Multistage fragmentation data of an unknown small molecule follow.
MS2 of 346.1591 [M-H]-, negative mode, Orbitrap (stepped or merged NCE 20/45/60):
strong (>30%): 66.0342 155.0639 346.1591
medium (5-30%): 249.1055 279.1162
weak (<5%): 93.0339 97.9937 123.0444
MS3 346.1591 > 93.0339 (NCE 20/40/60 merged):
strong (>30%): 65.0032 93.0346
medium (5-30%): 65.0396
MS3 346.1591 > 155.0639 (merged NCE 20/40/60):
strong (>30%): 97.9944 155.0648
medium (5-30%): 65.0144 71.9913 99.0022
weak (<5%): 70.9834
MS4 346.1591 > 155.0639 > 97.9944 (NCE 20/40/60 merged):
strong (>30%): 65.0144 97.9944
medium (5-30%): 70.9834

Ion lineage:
C18H24N3O2S- -(C11H13NO2)-> C7H11N2S- -(C4H9)-> C3H2N2S-
- State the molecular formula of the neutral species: C18H25N3O2S
- Can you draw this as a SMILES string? c1cccn1C1(CC(=O)Nc2nc(C(C)(C)C)cs2)CCOCC1
